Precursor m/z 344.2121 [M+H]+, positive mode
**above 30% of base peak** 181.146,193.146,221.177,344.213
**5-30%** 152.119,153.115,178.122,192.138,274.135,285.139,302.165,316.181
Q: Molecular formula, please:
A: C15H29N5O2S
Q: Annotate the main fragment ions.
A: 302.165 C12H24N5O2S+; 221.177 C12H21N4+; 193.146 C10H17N4+; 181.146 C9H17N4+; 153.115 C7H13N4+
Q: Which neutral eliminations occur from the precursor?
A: C3H6 (propene) to 302.165
Q: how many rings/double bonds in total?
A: 4
Q: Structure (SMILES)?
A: CCn1c(N2CCC(S(=O)(=O)NC(C)C)C2)nnc1C(C)(C)C
Q: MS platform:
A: Bruker timsTOF Pro 2
Q: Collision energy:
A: 40 eV
Q: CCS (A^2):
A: 182.0
